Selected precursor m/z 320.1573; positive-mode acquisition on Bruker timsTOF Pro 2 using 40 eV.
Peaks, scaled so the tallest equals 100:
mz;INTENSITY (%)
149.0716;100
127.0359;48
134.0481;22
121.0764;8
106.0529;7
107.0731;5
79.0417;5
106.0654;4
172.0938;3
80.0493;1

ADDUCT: [M+H]+
FORMULA: C17H19F2N3O
SMILES: CCN(Cc1c(F)cccc1F)C(=O)NC(C)c1ccncc1
